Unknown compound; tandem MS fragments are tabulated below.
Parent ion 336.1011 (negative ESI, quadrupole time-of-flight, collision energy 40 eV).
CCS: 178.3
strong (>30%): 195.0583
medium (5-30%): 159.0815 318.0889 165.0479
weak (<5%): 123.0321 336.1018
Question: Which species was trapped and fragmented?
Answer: [M-H]-
Question: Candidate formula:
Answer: C17H20ClNO4
Question: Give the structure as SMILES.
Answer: O=C(O)C1CC1C(=O)NCC1(c2cccc(Cl)c2)CCOCC1
Question: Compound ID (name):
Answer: 2-({[4-(3-chlorophenyl)oxan-4-yl]methyl}carbamoyl)cyclopropane-1-carboxylic acid
